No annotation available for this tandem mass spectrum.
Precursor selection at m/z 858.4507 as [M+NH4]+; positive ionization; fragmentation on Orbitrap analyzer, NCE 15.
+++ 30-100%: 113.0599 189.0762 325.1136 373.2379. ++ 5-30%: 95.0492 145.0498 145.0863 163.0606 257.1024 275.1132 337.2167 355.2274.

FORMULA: C42H64O17
CLASS: Steroids and steroid derivatives / Steroidal glycosides
SMILES: COC1CC(OC2CCC3(C)C(=CCC4C3CCC3(C)C(C5=CC(=O)OC5)CCC43O)C2)OC(C)C1OC1OC(COC2OC(CO)C(O)C(O)C2O)C(O)C(O)C1O
